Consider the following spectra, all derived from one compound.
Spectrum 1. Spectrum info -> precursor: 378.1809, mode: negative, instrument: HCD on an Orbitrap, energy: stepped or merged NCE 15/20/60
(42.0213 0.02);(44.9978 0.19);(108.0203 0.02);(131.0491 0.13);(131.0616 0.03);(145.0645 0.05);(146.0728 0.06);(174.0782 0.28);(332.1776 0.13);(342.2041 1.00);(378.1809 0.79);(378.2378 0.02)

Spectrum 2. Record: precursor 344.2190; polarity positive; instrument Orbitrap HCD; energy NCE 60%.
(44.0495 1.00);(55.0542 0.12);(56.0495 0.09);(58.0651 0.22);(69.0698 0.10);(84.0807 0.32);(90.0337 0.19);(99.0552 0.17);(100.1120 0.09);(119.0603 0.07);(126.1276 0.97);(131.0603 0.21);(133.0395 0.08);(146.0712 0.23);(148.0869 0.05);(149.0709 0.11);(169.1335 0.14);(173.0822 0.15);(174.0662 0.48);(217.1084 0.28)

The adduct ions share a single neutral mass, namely 343.2115 from 378.1809 as [M+Cl]-, 343.2117 from 344.2190 as [M+H]+.
Formula	C17H25N7O
Fragments	from the [M+H]+ precursor, 174.0662 C9H8N3O+; 146.0712 C8H8N3+; 126.1276 C8H16N+; 84.0807 C5H10N+; 44.0495 C2H6N+
Smiles	Cc1nnnn1-c1cccc(NC(=O)NCCN2CCC(C)CC2)c1
